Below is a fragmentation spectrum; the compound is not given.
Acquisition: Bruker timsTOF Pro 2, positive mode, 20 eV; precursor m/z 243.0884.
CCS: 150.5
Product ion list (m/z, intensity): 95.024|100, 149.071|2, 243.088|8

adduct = [M+H]+
formula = C12H10N4O2
smiles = COc1ccccc1-c1noc(-c2ccn[nH]2)n1
